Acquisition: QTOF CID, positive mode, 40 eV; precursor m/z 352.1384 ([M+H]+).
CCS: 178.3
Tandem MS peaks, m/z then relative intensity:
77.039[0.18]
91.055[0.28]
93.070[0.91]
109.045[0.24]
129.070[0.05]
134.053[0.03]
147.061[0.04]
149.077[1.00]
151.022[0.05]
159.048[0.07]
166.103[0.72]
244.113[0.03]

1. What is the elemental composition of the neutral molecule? C18H22FNO3S
2. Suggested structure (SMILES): O=C(C1CC12CCS(=O)(=O)CC2)N1CC(Cc2ccccc2F)C1
3. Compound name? 1-{3-[(2-fluorophenyl)methyl]azetidine-1-carbonyl}-6lambda6-thiaspiro[2.5]octane-6,6-dione
